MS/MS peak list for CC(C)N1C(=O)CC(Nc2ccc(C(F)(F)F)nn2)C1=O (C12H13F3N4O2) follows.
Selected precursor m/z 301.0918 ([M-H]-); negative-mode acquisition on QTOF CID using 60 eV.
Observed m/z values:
74.004 (191), 87.005 (112), 94.011 (999), 114.016 (262), 140.031 (118), 161.033 (220), 162.028 (328), 188.044 (107)
